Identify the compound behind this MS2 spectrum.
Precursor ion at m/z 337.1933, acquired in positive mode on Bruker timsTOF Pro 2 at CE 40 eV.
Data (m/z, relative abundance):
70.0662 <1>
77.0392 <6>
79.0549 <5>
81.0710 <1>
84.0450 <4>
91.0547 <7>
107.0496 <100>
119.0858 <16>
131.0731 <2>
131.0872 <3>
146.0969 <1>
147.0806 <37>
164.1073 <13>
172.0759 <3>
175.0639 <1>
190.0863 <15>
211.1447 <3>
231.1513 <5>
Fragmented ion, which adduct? [M+H]+
Fragment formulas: 231.1513 C11H20FN2O2+; 190.0863 C11H12NO2+; 164.1073 C10H14NO+; 147.0806 C10H11O+; 119.0858 C9H11+; 107.0496 C7H7O+; 91.0547 C7H7+; 84.0450 C4H6NO+
Which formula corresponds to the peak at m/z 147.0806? C10H11O+
Anyone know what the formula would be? C18H25FN2O3
In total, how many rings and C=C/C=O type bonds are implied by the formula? 7
Substructure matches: urea, benzene ring
Proposed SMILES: CC1CN(C(=O)NCC2(CF)CCOCC2)Cc2ccccc2O1
